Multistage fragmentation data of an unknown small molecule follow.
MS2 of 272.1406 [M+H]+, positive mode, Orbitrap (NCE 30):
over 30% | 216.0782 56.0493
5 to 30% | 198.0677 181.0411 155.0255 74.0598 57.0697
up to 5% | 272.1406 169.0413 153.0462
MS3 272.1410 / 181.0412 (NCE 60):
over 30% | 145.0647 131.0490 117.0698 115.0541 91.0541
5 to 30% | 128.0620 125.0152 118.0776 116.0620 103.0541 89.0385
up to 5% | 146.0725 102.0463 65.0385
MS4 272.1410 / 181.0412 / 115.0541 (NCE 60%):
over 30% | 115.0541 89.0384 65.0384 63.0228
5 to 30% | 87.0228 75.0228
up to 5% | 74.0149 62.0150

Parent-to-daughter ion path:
C14H23ClNO2+, minus C4H13NO gives C10H10ClO+, minus CH3ClO gives C9H7+
Determine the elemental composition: C14H22ClNO2
Identify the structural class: Phenol ethers
Report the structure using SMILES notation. Cc1ccc(Cl)c(OCC(O)CNC(C)(C)C)c1
Molecule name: Bupranolol
